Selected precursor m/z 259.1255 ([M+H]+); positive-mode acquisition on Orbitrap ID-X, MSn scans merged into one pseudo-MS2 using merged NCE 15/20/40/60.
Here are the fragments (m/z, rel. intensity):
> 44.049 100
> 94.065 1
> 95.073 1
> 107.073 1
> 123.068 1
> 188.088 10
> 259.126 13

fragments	188.088 C9H12F2NO+; 44.049 C2H6N+
formula	C12H16F2N2O2
smiles	Cc1ccc(NC(=O)C(C)N)cc1OCC(F)F
